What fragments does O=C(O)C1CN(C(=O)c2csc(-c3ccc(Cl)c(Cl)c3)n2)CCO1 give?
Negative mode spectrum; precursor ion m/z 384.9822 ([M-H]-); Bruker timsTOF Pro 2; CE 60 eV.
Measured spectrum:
- abundant (over 30%): 227.944 [C9H4Cl2NS-], 126.000, 95.991 [C4H2NS-], 81.975 [C3NS-]
- less abundant (5 to 30%): 189.046, 170.028, 155.990, 98.006
- low abundance (up to 5%): 254.960, 253.964, 233.000, 170.024
CCS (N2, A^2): 191.9
